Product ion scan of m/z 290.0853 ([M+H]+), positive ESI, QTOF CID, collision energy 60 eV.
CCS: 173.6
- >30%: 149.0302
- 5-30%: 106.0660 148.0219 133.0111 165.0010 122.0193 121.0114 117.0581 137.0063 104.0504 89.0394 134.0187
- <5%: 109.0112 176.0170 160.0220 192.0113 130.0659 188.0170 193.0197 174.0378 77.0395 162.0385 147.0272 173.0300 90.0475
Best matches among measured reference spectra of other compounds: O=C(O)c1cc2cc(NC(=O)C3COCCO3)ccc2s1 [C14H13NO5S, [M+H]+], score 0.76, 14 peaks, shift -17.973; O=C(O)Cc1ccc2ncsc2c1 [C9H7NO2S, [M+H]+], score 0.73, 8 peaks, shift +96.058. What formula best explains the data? C15H15NO3S. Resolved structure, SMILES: CCOC(=O)c1cc2cc(NC(=O)C3CC3)ccc2s1. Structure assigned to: ethyl 5-cyclopropaneamido-1-benzothiophene-2-carboxylate.
